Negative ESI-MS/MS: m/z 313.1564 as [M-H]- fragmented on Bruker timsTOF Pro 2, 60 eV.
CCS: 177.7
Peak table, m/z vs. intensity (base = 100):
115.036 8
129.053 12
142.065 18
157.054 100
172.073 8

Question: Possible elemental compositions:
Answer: C18H22N2O3 (+2.0 ppm), C8H20F2N8O3 (+3.3 ppm), C12H24F2N2O5 (-5.3 ppm), C12H23N6O2P (+5.3 ppm), C11H27N2O6P (+9.6 ppm); 36 CHNOPSFCl formulas within 10 ppm
Question: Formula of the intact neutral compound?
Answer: C18H22N2O3
Question: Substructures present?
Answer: amide, alcohol, benzene ring, pyridine
Question: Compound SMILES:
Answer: Cc1c(C(=O)NC(CO)C2CCC2)c2ccccc2n(C)c1=O
